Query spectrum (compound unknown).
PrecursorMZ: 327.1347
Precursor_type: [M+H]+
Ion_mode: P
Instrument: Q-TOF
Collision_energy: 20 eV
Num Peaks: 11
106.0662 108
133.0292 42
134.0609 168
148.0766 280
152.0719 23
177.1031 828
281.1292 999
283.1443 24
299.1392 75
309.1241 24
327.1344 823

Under [M+H]+, neutral M equals 327.1347 - 1.0073 = 326.1274 Da.
Candidates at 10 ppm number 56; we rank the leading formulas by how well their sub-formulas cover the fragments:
C11H18N8O2S +0.2 ppm, 100%
C15H19FN2O5 -1.2 ppm, 100%
C18H18N2O4 +2.4 ppm, 100%
Coverage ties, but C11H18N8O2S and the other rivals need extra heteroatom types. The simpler C18H18N2O4 is right (+2.4 ppm; RDBE 11).
Fragment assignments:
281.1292 C17H17N2O2+, loss of formic acid (or H2O + CO) (CH2O2)
177.1031 C10H13N2O+, loss of C8H6O3
148.0766 C9H10NO+, loss of C9H9NO3
134.0609 C8H8NO+, loss of C10H11NO3
106.0662 C7H8N+, loss of C11H11NO4
It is 4-(4,5-dimethylpyridine-2-carbonyl)-2,3,4,5-tetrahydro-1,4-benzoxazepine-5-carboxylic acid, C18H18N2O4; SMILES string Cc1cnc(C(=O)N2CCOc3ccccc3C2C(=O)O)cc1C.
